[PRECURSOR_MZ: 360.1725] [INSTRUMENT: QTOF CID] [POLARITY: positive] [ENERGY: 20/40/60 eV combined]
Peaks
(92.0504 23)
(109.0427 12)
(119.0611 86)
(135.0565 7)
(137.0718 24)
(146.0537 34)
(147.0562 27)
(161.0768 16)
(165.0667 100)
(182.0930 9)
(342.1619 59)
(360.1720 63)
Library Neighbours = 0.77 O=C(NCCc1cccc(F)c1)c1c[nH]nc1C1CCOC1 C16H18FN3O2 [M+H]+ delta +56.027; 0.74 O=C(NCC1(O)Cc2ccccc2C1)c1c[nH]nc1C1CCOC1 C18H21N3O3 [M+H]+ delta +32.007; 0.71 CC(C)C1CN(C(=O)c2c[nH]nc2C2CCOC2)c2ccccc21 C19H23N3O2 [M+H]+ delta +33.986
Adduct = [M+H]+
Candidate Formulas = C19H22FN3O3 (+2.0 ppm), C14H28F2NO5P (-5.8 ppm), C12H27F2N5OS2 (+7.6 ppm); 66 CHNOPSFCl formulas within 10 ppm
Formula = C19H22FN3O3
Neutral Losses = H2O (water) to 342.1619
Groups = amide; alcohol; benzene ring; pyrazole; aryl fluoride
Smiles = O=C(NC1CC(O)(Cc2cccc(F)c2)C1)c1c[nH]nc1C1CCOC1
Name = N-{3-[(3-fluorophenyl)methyl]-3-hydroxycyclobutyl}-3-(oxolan-3-yl)-1H-pyrazole-4-carboxamide
